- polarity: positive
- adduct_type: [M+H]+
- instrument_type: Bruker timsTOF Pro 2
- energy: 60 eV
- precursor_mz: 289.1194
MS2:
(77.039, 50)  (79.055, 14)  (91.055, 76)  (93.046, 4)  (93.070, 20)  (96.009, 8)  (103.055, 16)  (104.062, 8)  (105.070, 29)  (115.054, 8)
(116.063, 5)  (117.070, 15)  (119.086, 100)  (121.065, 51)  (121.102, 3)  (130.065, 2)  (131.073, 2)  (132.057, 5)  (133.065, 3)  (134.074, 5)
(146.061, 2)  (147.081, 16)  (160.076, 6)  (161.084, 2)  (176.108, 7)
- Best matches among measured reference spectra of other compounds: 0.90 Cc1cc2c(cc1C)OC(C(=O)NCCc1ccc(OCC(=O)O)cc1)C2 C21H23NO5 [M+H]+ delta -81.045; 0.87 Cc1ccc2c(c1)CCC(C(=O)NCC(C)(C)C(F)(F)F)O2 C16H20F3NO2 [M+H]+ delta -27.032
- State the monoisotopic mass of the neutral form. 288.1110
- Candidate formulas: C15H16N2O4 (+3.9 ppm), C12H20ClF3O2 (+6.0 ppm), C16H17FN2S (+8.6 ppm), C10H14F2N6O2 (-8.7 ppm); 37 CHNOPSFCl formulas within 10 ppm
- Which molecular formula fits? C15H16N2O4
- How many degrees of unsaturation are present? 9
- Structure, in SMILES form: Cc1ccc2c(c1)CN(Cc1nc(C(=O)O)co1)CCO2
